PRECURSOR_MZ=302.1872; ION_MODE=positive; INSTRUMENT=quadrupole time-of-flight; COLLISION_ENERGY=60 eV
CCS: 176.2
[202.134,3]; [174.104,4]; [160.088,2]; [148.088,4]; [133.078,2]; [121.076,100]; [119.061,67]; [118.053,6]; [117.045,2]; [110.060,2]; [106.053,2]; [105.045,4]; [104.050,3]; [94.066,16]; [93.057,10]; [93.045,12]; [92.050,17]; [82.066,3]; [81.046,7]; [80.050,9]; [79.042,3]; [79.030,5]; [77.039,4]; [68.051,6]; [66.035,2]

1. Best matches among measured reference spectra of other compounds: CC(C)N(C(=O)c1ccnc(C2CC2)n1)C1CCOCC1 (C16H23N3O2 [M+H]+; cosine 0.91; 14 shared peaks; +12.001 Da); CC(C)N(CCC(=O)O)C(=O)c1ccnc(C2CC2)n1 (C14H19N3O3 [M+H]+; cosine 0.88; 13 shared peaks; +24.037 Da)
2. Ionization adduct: [M+H]+
3. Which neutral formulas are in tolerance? C17H23N3O2 (+3.0 ppm), C16H28ClNO2 (-3.1 ppm), C11H25F2N3O4 (-4.6 ppm), C12H21F2N7 (-9.1 ppm); 16 CHNOPSFCl formulas within 10 ppm
4. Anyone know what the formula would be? C17H23N3O2
5. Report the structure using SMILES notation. O=C(c1ccnc(C2CC2)n1)N1CCCC(OCC2CC2)C1
